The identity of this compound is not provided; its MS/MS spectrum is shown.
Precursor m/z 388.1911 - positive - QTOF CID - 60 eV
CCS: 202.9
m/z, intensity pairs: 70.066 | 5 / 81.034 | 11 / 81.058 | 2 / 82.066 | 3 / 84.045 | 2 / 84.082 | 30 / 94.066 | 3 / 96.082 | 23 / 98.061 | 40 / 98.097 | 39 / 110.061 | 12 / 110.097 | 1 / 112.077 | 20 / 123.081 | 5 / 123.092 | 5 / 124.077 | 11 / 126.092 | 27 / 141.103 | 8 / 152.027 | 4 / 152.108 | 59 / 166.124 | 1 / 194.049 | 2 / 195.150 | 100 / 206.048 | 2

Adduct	[M+H]+
Formula	C20H26ClN5O
Smiles	Cn1c(CN2CCCC(C(=O)NCC3CC3)C2)nnc1-c1ccc(Cl)cc1
